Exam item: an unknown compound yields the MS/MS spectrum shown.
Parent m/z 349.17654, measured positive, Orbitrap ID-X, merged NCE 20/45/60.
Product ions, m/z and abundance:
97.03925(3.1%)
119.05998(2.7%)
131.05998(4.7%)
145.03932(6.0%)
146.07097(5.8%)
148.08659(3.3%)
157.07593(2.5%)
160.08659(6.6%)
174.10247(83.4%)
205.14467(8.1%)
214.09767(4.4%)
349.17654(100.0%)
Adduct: [M+H]+. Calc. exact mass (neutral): 348.1699. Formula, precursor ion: C19H21N6O+. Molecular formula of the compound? C19H20N6O. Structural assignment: CN(C(=O)c1n[nH]c2ccccc12)C1CN(c2cc3c(nn2)CCC3)C1. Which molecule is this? N-(1-{5H,6H,7H-cyclopenta[c]pyridazin-3-yl}azetidin-3-yl)-N-methyl-1H-indazole-3-carboxamide.
